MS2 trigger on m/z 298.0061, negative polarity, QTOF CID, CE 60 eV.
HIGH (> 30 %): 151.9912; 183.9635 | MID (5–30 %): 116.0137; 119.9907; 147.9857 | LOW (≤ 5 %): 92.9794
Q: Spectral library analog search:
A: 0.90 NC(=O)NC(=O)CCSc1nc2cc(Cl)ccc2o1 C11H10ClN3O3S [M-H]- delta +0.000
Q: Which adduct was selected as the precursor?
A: [M-H]-
Q: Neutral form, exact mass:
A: 299.0131
Q: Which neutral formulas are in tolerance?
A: C11H10ClN3O3S (+0.8 ppm), C6H13ClF3N3OS2 (-2.3 ppm), C7H8F2N3O6P (+5.0 ppm), C8H10FNO8S (+7.6 ppm); 62 CHNOPSFCl formulas within 10 ppm
Q: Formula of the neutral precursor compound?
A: C11H10ClN3O3S
Q: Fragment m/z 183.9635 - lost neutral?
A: C4H6N2O2
Q: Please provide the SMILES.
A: NC(=O)NC(=O)CCSc1nc2ccc(Cl)cc2o1
